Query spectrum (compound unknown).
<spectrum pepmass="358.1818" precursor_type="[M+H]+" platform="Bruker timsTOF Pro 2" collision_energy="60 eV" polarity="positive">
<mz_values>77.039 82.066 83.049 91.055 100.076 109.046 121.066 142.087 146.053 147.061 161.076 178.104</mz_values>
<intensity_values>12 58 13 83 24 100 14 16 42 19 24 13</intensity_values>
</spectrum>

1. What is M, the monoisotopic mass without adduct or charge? 357.1740
2. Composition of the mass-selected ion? C21H25FNO3+
3. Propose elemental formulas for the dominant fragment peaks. 161.076 C11H10F+, 147.061 C10H8F+, 146.053 C10H7F+, 142.087 C7H12NO2+, 109.046 C7H6F+, 100.076 C5H10NO+, 91.055 C7H7+, 82.066 C5H8N+
4. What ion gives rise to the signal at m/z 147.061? C10H8F+
5. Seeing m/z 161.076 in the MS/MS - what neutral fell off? C10H15NO3
6. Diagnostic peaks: 109.046 = fluorobenzyl, 91.055 = benzyl/tropylium, 77.039 = phenyl
7. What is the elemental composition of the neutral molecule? C21H24FNO3
8. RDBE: 10
9. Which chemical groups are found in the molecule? amide, alcohol, benzene ring, pyrrolidine, aryl fluoride
10. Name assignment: 1-{3-[(4-fluorophenyl)methyl]-3-(hydroxymethyl)pyrrolidin-1-yl}-2-(3-methylphenoxy)ethan-1-one
11. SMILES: Cc1cccc(OCC(=O)N2CCC(CO)(Cc3ccc(F)cc3)C2)c1
